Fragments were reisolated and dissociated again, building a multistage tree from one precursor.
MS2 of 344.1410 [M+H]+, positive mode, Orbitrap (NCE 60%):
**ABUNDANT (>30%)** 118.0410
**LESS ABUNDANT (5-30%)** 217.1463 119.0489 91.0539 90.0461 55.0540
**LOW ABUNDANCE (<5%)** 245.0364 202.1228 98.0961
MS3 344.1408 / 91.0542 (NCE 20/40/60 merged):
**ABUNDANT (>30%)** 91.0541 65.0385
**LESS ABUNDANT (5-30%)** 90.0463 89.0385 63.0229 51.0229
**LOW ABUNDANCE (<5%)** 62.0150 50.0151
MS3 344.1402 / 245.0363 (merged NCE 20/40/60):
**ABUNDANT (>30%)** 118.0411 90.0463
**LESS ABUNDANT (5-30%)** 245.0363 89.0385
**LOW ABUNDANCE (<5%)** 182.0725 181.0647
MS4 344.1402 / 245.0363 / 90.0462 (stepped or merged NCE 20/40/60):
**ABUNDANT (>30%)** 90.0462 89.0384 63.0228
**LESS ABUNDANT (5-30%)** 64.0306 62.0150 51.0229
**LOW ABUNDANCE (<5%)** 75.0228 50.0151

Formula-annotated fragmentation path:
C20H23ClNO2+, minus C13H16ClNO2 gives C7H7+
C20H23ClNO2+, minus C6H13N gives C14H10ClO2+, minus C7H4ClO2 gives C7H6+
- Which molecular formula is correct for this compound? C20H22ClNO2
- SMILES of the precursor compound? CC1CCCCN1C(=O)c1cccc(COc2ccccc2Cl)c1
- Assigned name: 2-chlorophenyl 3-[(2-methyl-1-piperidinyl)carbonyl]benzyl ether
